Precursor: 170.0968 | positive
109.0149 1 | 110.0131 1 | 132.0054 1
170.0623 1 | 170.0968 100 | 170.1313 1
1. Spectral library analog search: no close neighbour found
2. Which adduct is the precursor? [M]+
3. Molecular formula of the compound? C12H12N+
4. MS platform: Orbitrap ID-X
5. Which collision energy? NCE 20
